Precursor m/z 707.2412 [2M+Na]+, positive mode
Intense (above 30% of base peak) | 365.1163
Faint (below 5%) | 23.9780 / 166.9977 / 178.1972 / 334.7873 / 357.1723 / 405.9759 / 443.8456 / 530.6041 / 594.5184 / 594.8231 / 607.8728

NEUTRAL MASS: 342.1263
FORMULA: C16H18N6OS
INSTRUMENT: Bruker timsTOF Pro 2
COLLISION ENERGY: 40 eV
CCS: 257.4
